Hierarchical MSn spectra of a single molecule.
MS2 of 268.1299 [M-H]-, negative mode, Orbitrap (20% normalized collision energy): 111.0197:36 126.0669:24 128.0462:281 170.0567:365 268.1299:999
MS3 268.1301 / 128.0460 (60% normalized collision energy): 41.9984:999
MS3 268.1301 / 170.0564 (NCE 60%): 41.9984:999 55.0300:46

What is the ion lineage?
C12H18N3O4-, minus C8H12O2 gives C4H6N3O2-
C12H18N3O4-, minus C6H10O gives C6H8N3O3-
{"formula": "C12H19N3O4", "smiles": "O=C(CC1(O)CCCCC1)NCCc1nc(=O)o[nH]1"}
